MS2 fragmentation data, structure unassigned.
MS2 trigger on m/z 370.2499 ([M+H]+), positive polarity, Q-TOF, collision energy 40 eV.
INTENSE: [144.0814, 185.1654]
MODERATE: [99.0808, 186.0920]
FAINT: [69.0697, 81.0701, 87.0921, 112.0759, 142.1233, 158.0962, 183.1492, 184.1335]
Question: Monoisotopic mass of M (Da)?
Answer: 369.2416
Question: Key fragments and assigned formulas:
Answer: 185.1654 C10H21N2O+; 144.0814 C10H10N+; 99.0808 C6H11O+
Question: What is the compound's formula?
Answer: C22H31N3O2
Question: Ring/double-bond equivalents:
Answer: 9
Question: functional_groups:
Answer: amide, tertiary amine, benzene ring, indole, piperazine
Question: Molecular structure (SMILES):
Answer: Cc1ccc2[nH]cc(CCC(=O)N3CCN(CC4CCOCC4)CC3)c2c1
